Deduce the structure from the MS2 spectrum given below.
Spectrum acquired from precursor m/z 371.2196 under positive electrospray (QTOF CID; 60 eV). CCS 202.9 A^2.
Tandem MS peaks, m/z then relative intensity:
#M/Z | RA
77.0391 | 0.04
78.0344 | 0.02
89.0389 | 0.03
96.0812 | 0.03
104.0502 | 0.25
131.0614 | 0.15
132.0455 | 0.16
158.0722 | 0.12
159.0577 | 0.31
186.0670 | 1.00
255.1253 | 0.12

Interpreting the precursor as [M+H]+ gives M = 371.2196 - 1.0073, i.e. 370.2123 Da.
10 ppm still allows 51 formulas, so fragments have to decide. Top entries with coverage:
C19H26N6O2 +1.6 ppm, 100%
C17H36FO3PS +4.4 ppm, 65%
C12H31FN8S2 +7.1 ppm, 65%
Fragment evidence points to C19H26N6O2; deviation +1.6 ppm, 10 rings plus double bonds.
Main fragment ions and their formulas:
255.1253 C14H15N4O+, loss of C5H12N2O
186.0670 C10H8N3O+, loss of C9H19N3O
158.0722 C9H8N3+, loss of C10H19N3O2
132.0455 C8H6NO+, loss of C11H21N5O
104.0502 C7H6N+, loss of C12H21N5O2
77.0391 C6H5+, loss of C13H22N6O2; phenyl
Product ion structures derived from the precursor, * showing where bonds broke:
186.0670 *C(=O)c1ccc(-n2cncn2)c(C)c1
158.0722 *c1ccc(-n2cncn2)c(C)c1
132.0455 *NC(=O)c1ccc(*)c(C)c1
We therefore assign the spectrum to Cc1cc(C(=O)NC2CCN(CC(=O)N(C)C)CC2)ccc1-n1cncn1, a compound of formula C19H26N6O2.
